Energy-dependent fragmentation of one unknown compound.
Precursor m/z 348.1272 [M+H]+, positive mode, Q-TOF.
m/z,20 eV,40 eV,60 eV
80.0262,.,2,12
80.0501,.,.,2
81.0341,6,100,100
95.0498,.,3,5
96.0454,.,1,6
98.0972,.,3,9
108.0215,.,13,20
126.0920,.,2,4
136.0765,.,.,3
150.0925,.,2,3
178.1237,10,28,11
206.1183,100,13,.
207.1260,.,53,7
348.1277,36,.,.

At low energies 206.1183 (C12H16NO2+) dominates the spectrum; 81.0341 (C5H5O+) does so at high energies.
{"formula": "C18H21NO4S", "smiles": "c1(C(=O)N2CCCCCC2)ccc(CS(=O)(=O)c2ccccc2)o1"}
